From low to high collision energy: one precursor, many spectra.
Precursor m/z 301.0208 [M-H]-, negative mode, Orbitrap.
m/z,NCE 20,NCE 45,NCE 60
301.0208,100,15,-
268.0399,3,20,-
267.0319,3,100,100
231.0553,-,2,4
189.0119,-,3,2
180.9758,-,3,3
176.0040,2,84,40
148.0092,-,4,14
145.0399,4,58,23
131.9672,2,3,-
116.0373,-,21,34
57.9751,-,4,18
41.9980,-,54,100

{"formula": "C15H11ClN2OS", "smiles": "O=c1nc(SCc2cccc(Cl)c2)[nH]c2ccccc12"}
